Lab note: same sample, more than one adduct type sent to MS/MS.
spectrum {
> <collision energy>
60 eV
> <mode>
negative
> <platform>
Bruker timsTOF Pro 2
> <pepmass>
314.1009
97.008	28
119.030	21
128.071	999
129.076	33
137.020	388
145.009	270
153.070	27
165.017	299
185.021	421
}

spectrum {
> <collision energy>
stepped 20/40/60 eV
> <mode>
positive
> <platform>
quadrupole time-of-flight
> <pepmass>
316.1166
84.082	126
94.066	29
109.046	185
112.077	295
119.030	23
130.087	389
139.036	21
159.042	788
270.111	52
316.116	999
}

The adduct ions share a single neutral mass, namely 315.1082 from 314.1009 as [M-H]-; 315.1093 from 316.1166 as [M+H]+.
{"formula": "C15H16F3NO3", "fragments": "from the [M-H]- precursor, 145.009 C9H2FO-; 137.020 C8H3F2-; 128.071 C6H10NO2-", "smiles": "O=C(O)C1CCN(C(=O)Cc2ccc(C(F)(F)F)cc2)CC1"}
